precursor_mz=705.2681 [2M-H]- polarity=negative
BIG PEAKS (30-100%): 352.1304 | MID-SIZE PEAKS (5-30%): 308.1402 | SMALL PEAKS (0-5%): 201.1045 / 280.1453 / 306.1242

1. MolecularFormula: C19H19N3O4
2. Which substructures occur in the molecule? carboxylic acid, amide, benzene ring, pyridine, piperidine
3. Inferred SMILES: c1c(NC(=O)c2ccccn2)cccc1C(=O)N1CCCCC1C(=O)O
4. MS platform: Bruker timsTOF Pro 2
5. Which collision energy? 40 eV
6. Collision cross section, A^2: 249.7
